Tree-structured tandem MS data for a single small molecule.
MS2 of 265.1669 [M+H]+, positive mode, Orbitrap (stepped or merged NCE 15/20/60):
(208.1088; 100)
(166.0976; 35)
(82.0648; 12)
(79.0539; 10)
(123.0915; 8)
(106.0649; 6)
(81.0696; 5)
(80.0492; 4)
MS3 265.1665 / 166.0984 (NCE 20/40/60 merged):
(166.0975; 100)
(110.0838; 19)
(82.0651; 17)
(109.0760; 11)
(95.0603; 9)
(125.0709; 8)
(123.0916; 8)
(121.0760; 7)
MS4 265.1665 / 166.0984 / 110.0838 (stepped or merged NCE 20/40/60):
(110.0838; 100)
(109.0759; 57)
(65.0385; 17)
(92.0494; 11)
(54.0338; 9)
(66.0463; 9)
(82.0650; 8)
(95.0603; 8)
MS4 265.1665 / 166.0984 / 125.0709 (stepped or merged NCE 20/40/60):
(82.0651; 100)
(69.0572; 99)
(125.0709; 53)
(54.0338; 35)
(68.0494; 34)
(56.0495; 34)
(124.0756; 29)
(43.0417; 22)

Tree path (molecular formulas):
C13H21N4O2+, minus C5H9NO gives C8H12N3O+, minus C2H2NO gives C6H10N2+
C13H21N4O2+, minus C5H9NO gives C8H12N3O+, minus C2H3N gives C6H9N2O+
formula	C13H20N4O2
smiles	c1(C)nc(CC2CCN(C(=O)NC3CC3)CC2)no1
